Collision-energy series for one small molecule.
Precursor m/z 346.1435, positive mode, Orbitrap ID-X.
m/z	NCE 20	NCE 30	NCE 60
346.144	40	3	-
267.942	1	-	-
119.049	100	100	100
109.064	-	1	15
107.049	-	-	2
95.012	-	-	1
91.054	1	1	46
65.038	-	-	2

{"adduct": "[M+H]+", "formula": "C22H19NO3", "smiles": "Cc1ccccc1C(=O)Nc1ccc(OC(=O)c2ccccc2C)cc1"}
